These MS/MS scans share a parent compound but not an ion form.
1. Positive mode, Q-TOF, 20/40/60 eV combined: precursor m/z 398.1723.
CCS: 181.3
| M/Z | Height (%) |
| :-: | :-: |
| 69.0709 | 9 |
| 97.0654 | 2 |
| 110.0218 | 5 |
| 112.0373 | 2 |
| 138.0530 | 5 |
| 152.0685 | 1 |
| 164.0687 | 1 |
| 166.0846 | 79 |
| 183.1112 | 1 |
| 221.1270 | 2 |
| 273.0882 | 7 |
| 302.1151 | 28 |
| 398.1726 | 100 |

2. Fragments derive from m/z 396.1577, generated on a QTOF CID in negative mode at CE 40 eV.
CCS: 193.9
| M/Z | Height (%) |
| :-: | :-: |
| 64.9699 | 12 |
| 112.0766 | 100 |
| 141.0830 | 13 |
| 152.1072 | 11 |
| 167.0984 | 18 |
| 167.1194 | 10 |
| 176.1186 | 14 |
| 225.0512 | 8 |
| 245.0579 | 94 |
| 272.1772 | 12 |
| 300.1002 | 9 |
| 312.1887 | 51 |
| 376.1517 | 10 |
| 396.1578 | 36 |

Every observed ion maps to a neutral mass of 397.1650 from 398.1723 as [M+H]+; 397.1650 from 396.1577 as [M-H]-.
formula: C16H26F3N3O3S
fragments: from the [M-H]- precursor, 245.0579 C7H12F3N2O2S-, 152.1072 C9H14NO-, 141.0830 C7H10FN2-, 112.0766 C6H10NO-, 64.9699 HO2S-
smiles: O=C(C1CCCC1)N1CC(S(=O)(=O)NC2CCCN(CC(F)(F)F)C2)C1
